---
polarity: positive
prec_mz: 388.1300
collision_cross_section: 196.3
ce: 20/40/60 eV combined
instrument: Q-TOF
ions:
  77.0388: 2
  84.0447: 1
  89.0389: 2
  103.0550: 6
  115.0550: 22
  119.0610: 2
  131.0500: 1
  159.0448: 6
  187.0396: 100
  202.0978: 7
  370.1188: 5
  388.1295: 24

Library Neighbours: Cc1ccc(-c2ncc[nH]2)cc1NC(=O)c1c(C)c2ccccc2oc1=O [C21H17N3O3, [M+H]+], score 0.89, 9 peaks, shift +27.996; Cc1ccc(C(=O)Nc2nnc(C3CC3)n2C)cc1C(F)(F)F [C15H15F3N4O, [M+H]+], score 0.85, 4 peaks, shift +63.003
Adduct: [M+H]+
Neutral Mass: 387.1219
Candidate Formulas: C11H20ClF2N7O4 (-1.6 ppm), C12H21ClF3N7S (+1.9 ppm), C22H17N3O4 (+2.1 ppm), C14H21N5O6S (+3.8 ppm), C10H23ClFN9S2 (+9.5 ppm); 128 CHNOPSFCl formulas within 10 ppm
Formula: C22H17N3O4
Smiles: Cc1cc(=O)[nH]c(-c2cccc(NC(=O)c3c(C)c4ccccc4oc3=O)c2)n1
